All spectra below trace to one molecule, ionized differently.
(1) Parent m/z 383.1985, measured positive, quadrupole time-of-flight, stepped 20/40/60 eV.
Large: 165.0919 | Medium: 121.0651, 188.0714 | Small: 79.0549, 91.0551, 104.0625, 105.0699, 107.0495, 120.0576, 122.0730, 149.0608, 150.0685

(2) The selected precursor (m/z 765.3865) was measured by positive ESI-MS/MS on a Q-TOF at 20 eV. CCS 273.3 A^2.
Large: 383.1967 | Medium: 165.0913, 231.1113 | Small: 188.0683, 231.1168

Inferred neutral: 382.1912 from 383.1985 as [M+H]+, 382.1896 from 765.3865 as [2M+H]+
Neutral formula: C22H26N2O4. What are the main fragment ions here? from the [2M+H]+ precursor, 383.1967 C22H27N2O4+; 231.1113 C13H15N2O2+; 165.0913 C10H13O2+. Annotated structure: COc1cc(C)c(CN(C)C(=O)c2ccc3c(c2)CCCC(=O)N3)cc1OC.
